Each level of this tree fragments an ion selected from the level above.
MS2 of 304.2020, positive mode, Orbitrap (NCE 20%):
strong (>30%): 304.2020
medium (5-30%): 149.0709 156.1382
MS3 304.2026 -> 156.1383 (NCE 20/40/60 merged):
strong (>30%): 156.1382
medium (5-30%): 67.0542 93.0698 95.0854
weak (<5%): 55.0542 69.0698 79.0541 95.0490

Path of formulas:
C17H26N3O2+ -(C8H8N2O)-> C9H18NO+
adduct	[M+H]+
formula	C17H25N3O2
smiles	Cc1cncc(CNC(=O)N2CCCC3(CCOCC3)C2)c1
